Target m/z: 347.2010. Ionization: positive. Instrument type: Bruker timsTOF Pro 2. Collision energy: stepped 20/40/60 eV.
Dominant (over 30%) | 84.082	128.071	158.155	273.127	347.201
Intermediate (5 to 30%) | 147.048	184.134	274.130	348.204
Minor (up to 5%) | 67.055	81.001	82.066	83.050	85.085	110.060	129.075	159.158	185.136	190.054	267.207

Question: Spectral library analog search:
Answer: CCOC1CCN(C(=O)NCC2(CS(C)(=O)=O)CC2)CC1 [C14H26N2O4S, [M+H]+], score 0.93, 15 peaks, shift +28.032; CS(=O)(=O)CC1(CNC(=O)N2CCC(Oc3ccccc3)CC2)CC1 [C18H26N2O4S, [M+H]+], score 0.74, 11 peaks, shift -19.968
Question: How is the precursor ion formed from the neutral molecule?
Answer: [M+H]+
Question: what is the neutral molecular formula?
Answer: C16H30N2O4S
Question: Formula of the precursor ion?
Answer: C16H31N2O4S+
Question: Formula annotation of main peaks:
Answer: 273.127 C12H21N2O3S+; 128.071 C6H10NO2+; 84.082 C5H10N+
Question: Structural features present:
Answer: sulfone, urea, piperidine
Question: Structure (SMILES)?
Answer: CC(C)COC1CCN(C(=O)NCC2(CS(C)(=O)=O)CC2)CC1
